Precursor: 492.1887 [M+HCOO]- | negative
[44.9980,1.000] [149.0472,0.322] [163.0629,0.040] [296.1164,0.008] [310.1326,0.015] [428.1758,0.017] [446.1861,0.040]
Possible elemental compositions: C24H25N5O4 (-0.4 ppm), C20H29F3N3O3P (+1.4 ppm), C18H39Cl2N3OS2 (-1.5 ppm), C17H30N5O7P (+4.9 ppm); 78 CHNOPSFCl formulas within 5 ppm
Which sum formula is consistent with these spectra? C24H25N5O4
Identify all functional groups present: amide; alcohol; methoxy; benzene ring; pyrazole; pyrimidine
Can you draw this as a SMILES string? COc1cccc(C(O)CN(Cc2ccccc2)C(=O)Cn2cnc3c(cnn3C)c2=O)c1
Instrument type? Orbitrap ID-X
Energy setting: NCE 20
